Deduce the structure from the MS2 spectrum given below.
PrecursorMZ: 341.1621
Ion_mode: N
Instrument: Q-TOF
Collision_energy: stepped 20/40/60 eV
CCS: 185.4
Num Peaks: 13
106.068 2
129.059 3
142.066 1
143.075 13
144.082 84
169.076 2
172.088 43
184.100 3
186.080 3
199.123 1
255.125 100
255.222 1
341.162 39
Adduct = [M-H]-
Neutral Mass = 342.1692
Formula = C18H22N4O3
Rdbe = 10
Groups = carboxylic acid; amide; benzene ring
Smiles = Cc1ccc(-n2nnc(C(=O)N(CC(C)C(=O)O)C3CC3)c2C)cc1
